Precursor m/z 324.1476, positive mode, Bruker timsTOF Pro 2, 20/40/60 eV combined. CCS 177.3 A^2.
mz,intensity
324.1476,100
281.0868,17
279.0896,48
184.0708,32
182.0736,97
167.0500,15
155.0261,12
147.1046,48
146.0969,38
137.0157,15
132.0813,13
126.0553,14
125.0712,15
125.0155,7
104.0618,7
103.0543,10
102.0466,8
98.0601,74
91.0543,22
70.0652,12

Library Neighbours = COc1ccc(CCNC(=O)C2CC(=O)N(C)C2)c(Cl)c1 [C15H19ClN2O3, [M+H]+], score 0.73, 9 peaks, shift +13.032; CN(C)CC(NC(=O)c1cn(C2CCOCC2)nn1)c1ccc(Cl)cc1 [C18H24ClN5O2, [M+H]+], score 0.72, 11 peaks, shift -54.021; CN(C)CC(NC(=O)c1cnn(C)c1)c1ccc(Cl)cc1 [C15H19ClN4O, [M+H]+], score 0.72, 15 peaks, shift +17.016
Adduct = [M+H]+
Formula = C16H22ClN3O2
Diagnostic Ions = 91.0543 = benzyl/tropylium; 70.0652 = pyrrolinium (proline/pyrrolidine immonium)
Smiles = CN(C)CC(NC(=O)CN1CCCC1=O)c1ccc(Cl)cc1
Name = N-[1-(4-chlorophenyl)-2-(dimethylamino)ethyl]-2-(2-oxopyrrolidin-1-yl)acetamide
